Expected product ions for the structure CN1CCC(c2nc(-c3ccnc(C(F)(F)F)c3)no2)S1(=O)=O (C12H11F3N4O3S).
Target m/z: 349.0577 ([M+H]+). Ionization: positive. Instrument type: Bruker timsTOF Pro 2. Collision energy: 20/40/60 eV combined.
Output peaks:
strong (>30%): 242.0540 [C10H7F3N3O+] 349.0584 [C12H12F3N4O3S+] 222.0481 189.0275 169.0213
medium (5-30%): 172.0511 [C9H6N3O+]
weak (<5%): 240.0583 119.0241 [C6H3N2O+]
